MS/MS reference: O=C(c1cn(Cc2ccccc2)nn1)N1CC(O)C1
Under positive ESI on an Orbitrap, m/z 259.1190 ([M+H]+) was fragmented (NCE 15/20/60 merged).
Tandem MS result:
65.0383 6
91.0541 100 C7H7+
100.0393 16 C4H6NO2+
103.0539 8
130.0651 5
158.0601 35
231.1131 5
259.1191 14 C13H15N4O2+
